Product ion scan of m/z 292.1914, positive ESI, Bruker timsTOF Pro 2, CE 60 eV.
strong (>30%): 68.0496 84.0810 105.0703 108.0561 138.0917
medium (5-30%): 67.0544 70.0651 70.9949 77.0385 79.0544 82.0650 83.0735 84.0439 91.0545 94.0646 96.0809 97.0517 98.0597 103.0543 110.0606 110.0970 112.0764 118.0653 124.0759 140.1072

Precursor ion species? [M+H]+. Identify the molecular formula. C17H25NO3. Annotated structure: COCCC(=O)N1CCC(Oc2c(C)cccc2C)CC1. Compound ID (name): 1-[4-(2,6-dimethylphenoxy)piperidin-1-yl]-3-methoxypropan-1-one.
